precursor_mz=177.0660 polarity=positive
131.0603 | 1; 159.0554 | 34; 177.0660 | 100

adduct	[M+H]+
candidate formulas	C9H8N2O2 (+0.8 ppm)
formula	C9H8N2O2
neutral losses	H2O (water) to 159.0554
smiles	Cc1cc(C(=O)O)c2[nH]ncc2c1
instrument	Orbitrap ID-X
collision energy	NCE 20
